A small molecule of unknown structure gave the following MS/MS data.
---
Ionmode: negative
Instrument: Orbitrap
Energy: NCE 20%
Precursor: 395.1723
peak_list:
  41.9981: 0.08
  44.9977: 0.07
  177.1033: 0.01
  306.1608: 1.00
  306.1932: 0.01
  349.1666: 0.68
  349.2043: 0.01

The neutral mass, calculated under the [M+HCOO]- assumption, is 395.1723 - 44.9982 = 350.1741 Da.
Formula: C20H22N4O2, -0.5 ppm, RDBE 12 (one of 23 candidates at 5 ppm).
How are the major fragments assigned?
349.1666 C20H21N4O2-, loss of formic acid from the adduct (CH2O2)
306.1608 C19H20N3O-, loss of C2H3NO3
41.9981 CNO-, loss of C20H23N3O3; cyanate
Correct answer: CC(NC(=O)C(Cc1c[nH]c2ccccc12)NC(N)=O)c1ccccc1 with formula C20H22N4O2
